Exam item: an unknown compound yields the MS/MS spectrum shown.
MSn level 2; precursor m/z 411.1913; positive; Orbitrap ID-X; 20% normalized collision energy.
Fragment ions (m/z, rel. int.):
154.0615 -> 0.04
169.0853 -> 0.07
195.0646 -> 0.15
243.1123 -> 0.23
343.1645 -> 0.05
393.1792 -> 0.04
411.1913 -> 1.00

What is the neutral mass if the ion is [M+H]+? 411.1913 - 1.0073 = 410.1840 Da.
63 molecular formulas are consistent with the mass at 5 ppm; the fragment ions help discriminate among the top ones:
C23H26N2O5 -0.4 ppm, 100%
C13H24F2N8O5 +0.6 ppm, 100%
C19H30F3O4P +1.6 ppm, 100%
Equal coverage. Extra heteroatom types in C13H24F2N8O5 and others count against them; C23H26N2O5 stands (-0.4 ppm, RDBE 12).
The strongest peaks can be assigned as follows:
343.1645 C19H23N2O4+, loss of C4H4O
243.1123 C14H15N2O2+, loss of C9H12O3
195.0646 C10H11O4+, loss of C13H16N2O
169.0853 C9H13O3+, loss of C14H14N2O2
154.0615 C8H10O3+, loss of C15H17N2O2
The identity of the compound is COc1cc(C(=O)Nc2ccc3c(c2)N(C(=O)C2CC2)CCC3)cc(OC)c1OC, formula C23H26N2O5.
